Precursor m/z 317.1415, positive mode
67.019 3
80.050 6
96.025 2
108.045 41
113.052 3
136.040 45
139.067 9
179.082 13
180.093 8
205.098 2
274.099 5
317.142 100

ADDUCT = [M+H]+
FORMULA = C16H17FN4O2
SMILES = Cc1cc(C(=O)N2CCN(c3ncccc3F)CC2)cc(O)n1
INSTRUMENT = Bruker timsTOF Pro 2
COLLISION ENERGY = stepped 20/40/60 eV
CCS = 172.7
